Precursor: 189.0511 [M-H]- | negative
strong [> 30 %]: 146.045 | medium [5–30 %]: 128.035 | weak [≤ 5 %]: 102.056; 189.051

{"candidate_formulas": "C9H15ClS (+0.4 ppm), C6H10N2O5 (-3.1 ppm), C7H11FN2OS (+4.0 ppm)", "formula": "C6H10N2O5", "fragments": "146.045 C5H8NO4-; 128.035 C5H6NO3-; 102.056 C4H8NO2-", "neutral_losses": "CHNO (isocyanic acid) to 146.045", "class": "Organic acids and derivatives > Carboxylic acids and derivatives > Amino acids, peptides, and analogues", "smiles": "NC(=O)NC(CCC(=O)O)C(=O)O", "name": "Carglumic acid", "reported_from": "Homo sapiens, Caenorhabditis elegans", "instrument": "Orbitrap ID-X", "collision_energy": "15% (normalized)"}
